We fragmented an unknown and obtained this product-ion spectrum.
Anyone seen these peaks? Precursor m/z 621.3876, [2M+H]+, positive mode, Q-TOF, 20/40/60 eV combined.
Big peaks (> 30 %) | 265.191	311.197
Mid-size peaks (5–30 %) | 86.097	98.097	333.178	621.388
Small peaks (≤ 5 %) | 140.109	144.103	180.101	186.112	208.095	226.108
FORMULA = C16H26N2O4
SMILES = CC(C)CN1CC(C(=O)NC2(C(=O)O)CCCCC2)CC1=O
NAME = 1-[1-(2-methylpropyl)-5-oxopyrrolidine-3-amido]cyclohexane-1-carboxylic acid
